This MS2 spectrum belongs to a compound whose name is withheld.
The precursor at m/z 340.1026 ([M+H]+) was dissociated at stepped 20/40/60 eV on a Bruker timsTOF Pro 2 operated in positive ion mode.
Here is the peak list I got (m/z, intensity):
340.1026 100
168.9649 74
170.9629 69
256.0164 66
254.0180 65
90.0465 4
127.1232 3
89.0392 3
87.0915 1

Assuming [M+H]+, subtracting the adduct gives 340.1026 - 1.0073 = 339.0953 Da for the neutral.
The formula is C15H22BrN3O (+2.1 ppm, RDBE 6).
Fragment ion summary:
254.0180 C11H13BrNO+, loss of C4H10N2
168.9649 C7H6Br+, loss of C8H17N3O
127.1232 C7H15N2+, loss of C8H8BrNO
90.0465 C7H6+, loss of C8H17BrN3O
Likely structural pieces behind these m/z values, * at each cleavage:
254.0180 *CCCNC(=O)Cc1ccccc1Br
168.9649 *Cc1ccccc1Br
127.1232 *CCCN1CCNCC1
90.0465 *Cc1ccccc1*
Answer: 2-(2-bromophenyl)-N-[3-(piperazin-1-yl)propyl]acetamide; C15H22BrN3O; O=C(Cc1ccccc1Br)NCCCN1CCNCC1
